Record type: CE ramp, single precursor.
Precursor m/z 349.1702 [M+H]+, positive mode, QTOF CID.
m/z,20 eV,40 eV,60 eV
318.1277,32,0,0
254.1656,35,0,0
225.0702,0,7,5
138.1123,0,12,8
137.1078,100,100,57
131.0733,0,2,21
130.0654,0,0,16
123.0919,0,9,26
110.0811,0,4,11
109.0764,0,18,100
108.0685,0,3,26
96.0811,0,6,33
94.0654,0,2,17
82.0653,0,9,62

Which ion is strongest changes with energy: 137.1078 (C8H13N2+) at the low end, 109.0764 (C6H9N2+) at the high end.
Fragments: 318.1277 C16H20N3O2S+, 254.1656 C16H20N3+, 137.1078 C8H13N2+, 131.0733 C9H9N+, 130.0654 C9H8N+, 123.0919 C7H11N2+, 109.0764 C6H9N2+, 108.0685 C6H8N2+
Formula: C17H24N4O2S
Name: 1-[(1-ethyl-3,5-dimethyl-1H-pyrazol-4-yl)methyl]-N-methyl-2,3-dihydro-1H-indole-5-sulfonamide
Smiles: Cc1nn(CC)c(C)c1CN1CCc2cc(S(=O)(=O)NC)ccc21
